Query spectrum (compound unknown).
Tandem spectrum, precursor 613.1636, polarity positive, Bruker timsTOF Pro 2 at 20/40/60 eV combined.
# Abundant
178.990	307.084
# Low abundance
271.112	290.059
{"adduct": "[2M+H]+", "formula": "C15H15ClN2O3", "smiles": "CC1NC(=O)CCC1NC(=O)c1c(Cl)oc2ccccc12"}
